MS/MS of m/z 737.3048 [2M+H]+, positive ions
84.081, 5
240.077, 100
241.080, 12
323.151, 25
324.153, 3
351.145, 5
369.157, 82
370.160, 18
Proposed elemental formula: C19H20N4O4
Functional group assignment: carboxylic acid; amide; benzene ring; piperidine; pyrimidine
Structure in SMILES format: n1c(C(=O)Nc2cccc(C(=O)N3CCCCC3C(=O)O)c2)ccnc1C
Instrument: Bruker timsTOF Pro 2
CE: 40 eV
Collision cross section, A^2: 265.3
